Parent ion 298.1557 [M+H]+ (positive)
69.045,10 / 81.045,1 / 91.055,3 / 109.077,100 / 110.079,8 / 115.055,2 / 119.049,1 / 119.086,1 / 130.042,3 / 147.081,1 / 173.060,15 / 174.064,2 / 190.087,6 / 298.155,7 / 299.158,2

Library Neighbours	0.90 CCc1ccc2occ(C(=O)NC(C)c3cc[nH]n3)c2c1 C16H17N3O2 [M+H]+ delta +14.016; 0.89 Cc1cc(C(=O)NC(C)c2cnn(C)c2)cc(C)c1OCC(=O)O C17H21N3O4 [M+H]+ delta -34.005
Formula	C17H19N3O2
Precursor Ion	C17H20N3O2+
Diagnostic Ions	91.055 = benzyl/tropylium
Groups	amide, benzene ring, furan, imidazole
Smiles	CCc1ccc2occ(C(=O)NC(C)(C)c3ncc[nH]3)c2c1
Name	5-ethyl-N-[2-(1H-imidazol-2-yl)propan-2-yl]-1-benzofuran-3-carboxamide
Instrument	Bruker timsTOF Pro 2
Collision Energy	20/40/60 eV combined
Ccs	175.6
